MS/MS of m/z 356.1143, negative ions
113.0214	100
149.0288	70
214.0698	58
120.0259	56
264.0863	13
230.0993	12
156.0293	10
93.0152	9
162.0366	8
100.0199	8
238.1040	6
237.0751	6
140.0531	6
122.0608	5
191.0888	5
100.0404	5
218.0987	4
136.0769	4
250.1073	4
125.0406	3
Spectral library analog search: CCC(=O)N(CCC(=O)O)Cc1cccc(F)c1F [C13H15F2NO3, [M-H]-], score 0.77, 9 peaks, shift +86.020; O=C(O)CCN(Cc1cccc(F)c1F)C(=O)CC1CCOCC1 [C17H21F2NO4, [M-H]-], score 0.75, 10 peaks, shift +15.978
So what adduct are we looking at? [M-H]-
Calculate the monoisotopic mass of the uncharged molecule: 357.1210
Formula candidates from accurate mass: C17H21F2NO3S (+1.6 ppm), C16H20FNO7 (-2.3 ppm), C12H21F6NO2S (+5.2 ppm), C9H17F6N5O3 (-5.6 ppm), C11H24ClN5O4S (-6.1 ppm); 75 CHNOPSFCl formulas within 10 ppm
Predicted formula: C17H21F2NO3S
Main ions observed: 264.0863 C14H15FNOS-; 230.0993 C11H14F2NO2-; 162.0366 C9H5FNO-; 120.0259 C7H3FN-; 113.0214 C6H3F2-
What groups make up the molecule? carboxylic acid, amide, thioether, benzene ring, aryl fluoride
Inferred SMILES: O=C(O)CCN(Cc1cccc(F)c1F)C(=O)CC1CCSCC1
MS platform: Bruker timsTOF Pro 2
Energy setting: 40 eV
Collision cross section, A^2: 181.0
